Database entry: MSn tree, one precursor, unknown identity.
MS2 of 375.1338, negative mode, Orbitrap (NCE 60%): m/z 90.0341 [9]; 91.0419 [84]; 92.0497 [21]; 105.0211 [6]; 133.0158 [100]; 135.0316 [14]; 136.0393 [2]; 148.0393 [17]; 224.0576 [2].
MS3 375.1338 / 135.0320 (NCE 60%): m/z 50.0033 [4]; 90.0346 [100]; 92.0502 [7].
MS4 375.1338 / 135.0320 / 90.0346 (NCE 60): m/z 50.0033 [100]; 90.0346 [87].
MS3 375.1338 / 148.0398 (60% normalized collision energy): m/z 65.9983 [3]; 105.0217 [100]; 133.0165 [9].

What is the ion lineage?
C22H19N2O4-, minus C15H14NO2 gives C7H5NO2-, minus CHO2 gives C6H4N-
C22H19N2O4-, minus C14H13NO2 gives C8H6NO2-
Q: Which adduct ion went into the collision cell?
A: [M-H]-
Q: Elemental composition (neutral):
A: C22H20N2O4
Q: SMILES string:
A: COc1cccc(C=NNc2ccccc2C(=O)O)c1OCc1ccccc1
